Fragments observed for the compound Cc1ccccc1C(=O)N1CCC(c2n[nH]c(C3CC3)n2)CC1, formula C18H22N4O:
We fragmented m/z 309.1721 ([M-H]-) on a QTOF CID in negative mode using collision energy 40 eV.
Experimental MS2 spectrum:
134.0620 292 C8H8NO-
147.0803 219 C10H11O-
160.0877 28 C9H10N3-
162.1039 999 C9H12N3-
174.1037 406 C10H12N3-
191.1303 43 C10H15N4-
309.1730 272 C18H21N4O-
